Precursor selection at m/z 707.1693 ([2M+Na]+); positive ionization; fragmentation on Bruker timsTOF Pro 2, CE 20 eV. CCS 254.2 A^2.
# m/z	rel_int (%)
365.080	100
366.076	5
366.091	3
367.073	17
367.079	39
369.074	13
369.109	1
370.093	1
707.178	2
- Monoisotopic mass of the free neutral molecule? 342.0902
- Predicted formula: C16H20Cl2N2O2
